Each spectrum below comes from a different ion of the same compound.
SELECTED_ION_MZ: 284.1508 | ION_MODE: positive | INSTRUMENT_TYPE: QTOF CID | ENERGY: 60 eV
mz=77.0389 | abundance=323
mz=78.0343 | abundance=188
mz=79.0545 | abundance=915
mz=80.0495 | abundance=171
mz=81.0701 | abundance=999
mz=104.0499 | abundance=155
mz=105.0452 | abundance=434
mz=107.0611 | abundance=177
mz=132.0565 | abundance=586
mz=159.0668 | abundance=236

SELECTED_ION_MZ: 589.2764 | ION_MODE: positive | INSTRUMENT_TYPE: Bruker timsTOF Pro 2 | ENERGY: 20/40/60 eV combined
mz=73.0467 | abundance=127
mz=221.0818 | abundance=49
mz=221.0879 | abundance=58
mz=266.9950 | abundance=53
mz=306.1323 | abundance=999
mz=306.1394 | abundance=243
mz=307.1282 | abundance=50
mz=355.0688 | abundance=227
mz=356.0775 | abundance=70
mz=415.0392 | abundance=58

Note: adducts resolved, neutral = 283.1435 from 284.1508 as [M+H]+, 283.1436 from 589.2764 as [2M+Na]+.
Neutral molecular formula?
C15H17N5O
What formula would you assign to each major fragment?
from the [M+H]+ precursor, 159.0668 C8H7N4+, 105.0452 C6H5N2+, 81.0701 C6H9+, 79.0545 C6H7+, 77.0389 C6H5+
Please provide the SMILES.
O=C(NCc1cccnc1-n1cncn1)C1CC=CCC1
